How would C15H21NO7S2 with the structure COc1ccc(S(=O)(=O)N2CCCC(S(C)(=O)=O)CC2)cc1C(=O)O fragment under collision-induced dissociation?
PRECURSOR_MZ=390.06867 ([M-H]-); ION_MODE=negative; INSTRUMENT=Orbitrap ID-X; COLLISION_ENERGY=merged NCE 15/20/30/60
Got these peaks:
BIG PEAKS (>30%):
346.07828 [C14H20NO5S2-] 78.98541 [CH3O2S-] 63.96195 [O2S-]
MID-SIZE PEAKS (5-30%):
390.06858 [C15H20NO7S2-] 171.01161 [C7H7O3S-] 147.04802 [C6H11O2S-]
SMALL PEAKS (<5%):
132.02454 [C5H8O2S-]
